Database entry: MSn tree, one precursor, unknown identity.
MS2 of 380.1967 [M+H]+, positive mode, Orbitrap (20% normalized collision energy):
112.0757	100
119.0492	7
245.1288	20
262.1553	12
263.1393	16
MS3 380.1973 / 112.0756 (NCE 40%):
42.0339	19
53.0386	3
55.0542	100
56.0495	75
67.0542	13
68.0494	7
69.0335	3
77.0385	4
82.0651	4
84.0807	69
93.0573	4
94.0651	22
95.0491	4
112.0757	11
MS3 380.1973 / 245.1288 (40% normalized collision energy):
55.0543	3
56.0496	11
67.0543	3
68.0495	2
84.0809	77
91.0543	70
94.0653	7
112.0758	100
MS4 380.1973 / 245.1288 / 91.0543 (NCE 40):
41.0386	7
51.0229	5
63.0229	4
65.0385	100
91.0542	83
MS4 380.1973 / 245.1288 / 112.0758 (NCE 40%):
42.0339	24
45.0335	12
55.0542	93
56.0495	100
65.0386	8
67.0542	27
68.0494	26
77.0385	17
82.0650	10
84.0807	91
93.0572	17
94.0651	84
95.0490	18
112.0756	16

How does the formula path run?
C22H26N3O3+, minus C16H16N2O2 gives C6H10NO+
C22H26N3O3+, minus C8H9NO gives C14H17N2O2+, minus C7H10N2O2 gives C7H7+
C22H26N3O3+, minus C8H9NO gives C14H17N2O2+, minus C8H7NO gives C6H10NO+
So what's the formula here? C22H25N3O3. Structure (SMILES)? O=C(NCc1ccccc1)C1CCN(C(=O)NC2COc3ccccc32)CC1.
